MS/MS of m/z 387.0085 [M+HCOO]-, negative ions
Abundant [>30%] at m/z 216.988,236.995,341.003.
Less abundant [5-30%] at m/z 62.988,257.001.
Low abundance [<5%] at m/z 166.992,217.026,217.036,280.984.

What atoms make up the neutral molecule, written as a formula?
C8H5F11O2
Assign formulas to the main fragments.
341.003 C8H4F11O2-, 257.001 C7H2F9-, 236.995 C7HF8-
Proposed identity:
2H,2H,3H,3H-Perfluorooctanoic acid
Candidate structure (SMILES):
O=C(O)CCC(F)(F)C(F)(F)C(F)(F)C(F)(F)C(F)(F)F
MS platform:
Orbitrap ID-X
Energy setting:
stepped or merged NCE 15/20/60
